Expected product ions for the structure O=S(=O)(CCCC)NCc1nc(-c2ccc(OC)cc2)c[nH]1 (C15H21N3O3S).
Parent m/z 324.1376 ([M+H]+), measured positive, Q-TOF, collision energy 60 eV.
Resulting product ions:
1) (77.0395 9) = C6H5+
2) (90.0470 8) = C7H6+
3) (104.0507 7)
4) (117.0579 19)
5) (118.0419 14) = C3H8N3S+
6) (132.0451 24)
7) (133.0653 100)
8) (134.0628 20) = C5H12NOS+
9) (144.0687 75) = C9H8N2+
10) (145.0650 8)
11) (172.0638 25) = C10H8N2O+
12) (187.0872 21) = C11H11N2O+
Ion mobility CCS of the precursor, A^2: 182.9
